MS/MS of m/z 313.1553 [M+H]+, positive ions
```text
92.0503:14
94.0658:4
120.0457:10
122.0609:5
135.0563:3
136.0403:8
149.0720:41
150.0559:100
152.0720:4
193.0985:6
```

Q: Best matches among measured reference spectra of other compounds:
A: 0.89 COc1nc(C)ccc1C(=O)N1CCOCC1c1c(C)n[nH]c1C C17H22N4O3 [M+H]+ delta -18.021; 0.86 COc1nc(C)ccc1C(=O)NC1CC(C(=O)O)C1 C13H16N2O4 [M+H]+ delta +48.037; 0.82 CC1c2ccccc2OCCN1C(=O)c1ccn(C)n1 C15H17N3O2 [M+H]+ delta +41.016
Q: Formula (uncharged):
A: C18H20N2O3
Q: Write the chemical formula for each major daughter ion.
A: 193.0985 C10H13N2O2+, 152.0720 C8H10NO2+, 150.0559 C8H8NO2+, 149.0720 C8H9N2O+, 136.0403 C7H6NO2+, 122.0609 C7H8NO+, 120.0457 C7H6NO+, 92.0503 C6H6N+
Q: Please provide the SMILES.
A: COc1nc(C)ccc1C(=O)N1CCOCC1c1ccccc1
Q: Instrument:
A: Bruker timsTOF Pro 2
Q: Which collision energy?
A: 40 eV
Q: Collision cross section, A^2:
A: 172.2
